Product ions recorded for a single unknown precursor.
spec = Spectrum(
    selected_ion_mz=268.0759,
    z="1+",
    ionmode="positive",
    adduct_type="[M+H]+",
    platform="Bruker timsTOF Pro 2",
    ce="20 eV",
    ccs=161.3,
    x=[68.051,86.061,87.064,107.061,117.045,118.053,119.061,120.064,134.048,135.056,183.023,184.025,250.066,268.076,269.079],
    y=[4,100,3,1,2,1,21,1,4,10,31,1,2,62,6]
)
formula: C11H13N3O3S
smiles: Cc1ncc(S(=O)(=O)N2CCC(O)C2)cc1C#N
name: 5-{[(3R)-3-hydroxypyrrolidin-1-yl]sulfonyl}-2-methylpyridine-3-carbonitrile
